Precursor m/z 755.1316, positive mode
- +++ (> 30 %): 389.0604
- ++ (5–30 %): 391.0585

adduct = [2M+Na]+
formula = C16H18N2O4S2
instrument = Bruker timsTOF Pro 2
collision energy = 20 eV
ccs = 261.3
